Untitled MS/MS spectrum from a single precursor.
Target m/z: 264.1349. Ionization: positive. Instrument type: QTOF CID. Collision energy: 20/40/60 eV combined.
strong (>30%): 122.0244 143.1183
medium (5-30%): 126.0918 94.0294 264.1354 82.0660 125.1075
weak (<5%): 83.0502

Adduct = [M+H]+
Formula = C13H17N3O3
Groups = amide; pyridine; piperidine
Smiles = NC(=O)CC1CCN(C(=O)c2ccc(O)nc2)CC1
